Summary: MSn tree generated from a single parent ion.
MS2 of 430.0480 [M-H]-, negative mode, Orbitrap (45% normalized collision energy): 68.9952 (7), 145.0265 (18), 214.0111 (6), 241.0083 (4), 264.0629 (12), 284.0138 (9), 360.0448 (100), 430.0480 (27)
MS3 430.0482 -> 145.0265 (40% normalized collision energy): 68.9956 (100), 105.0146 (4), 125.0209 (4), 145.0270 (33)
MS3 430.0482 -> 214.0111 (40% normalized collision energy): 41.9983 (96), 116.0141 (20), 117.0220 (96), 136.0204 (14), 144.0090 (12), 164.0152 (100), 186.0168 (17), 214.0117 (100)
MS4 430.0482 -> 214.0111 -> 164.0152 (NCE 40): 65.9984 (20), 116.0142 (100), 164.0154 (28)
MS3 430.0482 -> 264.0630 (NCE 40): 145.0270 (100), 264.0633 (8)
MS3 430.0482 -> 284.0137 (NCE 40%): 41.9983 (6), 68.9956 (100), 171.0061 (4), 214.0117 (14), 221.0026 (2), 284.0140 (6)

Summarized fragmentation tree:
C17H9F9NO2- -(C10H5F6NO2)-> C7H4F3-
1. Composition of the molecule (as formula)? C17H10F9NO2
2. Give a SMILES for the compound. O=C(Nc1ccc(C(O)(C(F)(F)F)C(F)(F)F)cc1)c1ccc(C(F)(F)F)cc1
